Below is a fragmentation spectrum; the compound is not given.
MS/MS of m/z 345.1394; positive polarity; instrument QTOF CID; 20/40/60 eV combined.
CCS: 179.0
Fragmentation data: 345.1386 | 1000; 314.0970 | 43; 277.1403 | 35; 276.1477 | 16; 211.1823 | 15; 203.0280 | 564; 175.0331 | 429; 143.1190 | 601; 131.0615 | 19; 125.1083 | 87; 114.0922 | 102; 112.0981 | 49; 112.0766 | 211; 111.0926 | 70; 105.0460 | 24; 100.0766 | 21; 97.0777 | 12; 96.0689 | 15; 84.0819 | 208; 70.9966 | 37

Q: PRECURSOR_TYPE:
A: [M+H]+
Q: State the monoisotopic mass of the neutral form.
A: 344.1307
Q: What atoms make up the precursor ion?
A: C17H21N4O2S+
Q: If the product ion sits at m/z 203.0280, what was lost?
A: C7H14N2O
Q: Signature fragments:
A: 84.0819 = tetrahydropyridinium (piperidine type)
Q: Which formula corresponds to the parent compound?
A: C17H20N4O2S
Q: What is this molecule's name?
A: N-methyl-1-{2-[2-(pyridin-3-yl)-1,3-thiazol-4-yl]acetyl}piperidine-3-carboxamide
Q: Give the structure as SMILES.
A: CNC(=O)C1CCCN(C(=O)Cc2csc(-c3cccnc3)n2)C1
